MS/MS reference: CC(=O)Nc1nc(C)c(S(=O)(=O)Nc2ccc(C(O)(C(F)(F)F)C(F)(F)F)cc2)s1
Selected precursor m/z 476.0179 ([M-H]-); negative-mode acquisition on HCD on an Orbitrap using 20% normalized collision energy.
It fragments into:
s (> 30 %)	111.0015 / 476.0156
m (5–30 %)	256.0187 / 258.0343 / 406.0122 / 434.0056
